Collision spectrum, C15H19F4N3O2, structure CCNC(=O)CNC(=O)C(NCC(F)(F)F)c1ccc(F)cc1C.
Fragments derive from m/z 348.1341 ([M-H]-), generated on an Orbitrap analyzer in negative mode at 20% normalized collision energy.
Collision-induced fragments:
101.072[3] (C4H9N2O-) / 127.051[100] (C5H7N2O2-) / 136.056[3] (C8H7FN-) / 160.056[22] (C10H7FN-) / 180.062[3] (C10H8F2N-) / 217.078[2] / 264.115[4] (C13H15FN3O2-) / 288.115[5] (C15H15FN3O2-) / 348.133[13] (C15H18F4N3O2-).
